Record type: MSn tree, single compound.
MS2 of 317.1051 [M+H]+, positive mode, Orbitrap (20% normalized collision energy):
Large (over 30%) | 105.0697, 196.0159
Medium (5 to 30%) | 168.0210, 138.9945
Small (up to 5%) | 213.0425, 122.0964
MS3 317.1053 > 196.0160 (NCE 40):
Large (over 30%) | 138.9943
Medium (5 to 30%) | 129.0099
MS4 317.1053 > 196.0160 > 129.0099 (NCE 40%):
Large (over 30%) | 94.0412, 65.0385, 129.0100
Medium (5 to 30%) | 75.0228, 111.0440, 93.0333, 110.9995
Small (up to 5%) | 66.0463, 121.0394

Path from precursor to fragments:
C17H18ClN2O2+ -(C8H11N)-> C9H7ClNO2+
Which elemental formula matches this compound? C17H17ClN2O2. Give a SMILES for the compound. CC(NC(=O)CNC(=O)c1cccc(Cl)c1)c1ccccc1.
